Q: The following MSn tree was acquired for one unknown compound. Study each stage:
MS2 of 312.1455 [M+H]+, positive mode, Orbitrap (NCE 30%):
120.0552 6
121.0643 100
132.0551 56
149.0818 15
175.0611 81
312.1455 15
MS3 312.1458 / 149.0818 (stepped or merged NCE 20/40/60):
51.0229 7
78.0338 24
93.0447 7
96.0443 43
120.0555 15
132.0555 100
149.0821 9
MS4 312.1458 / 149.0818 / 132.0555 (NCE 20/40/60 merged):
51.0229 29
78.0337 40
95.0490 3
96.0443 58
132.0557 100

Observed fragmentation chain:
C16H18N5O2+, minus C9H9NO2 gives C7H9N4+, minus H3N gives C7H6N3+
Q: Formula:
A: C16H17N5O2
Q: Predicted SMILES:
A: COc1ccc(CNC(=O)NCc2nnc3ccccn23)cc1
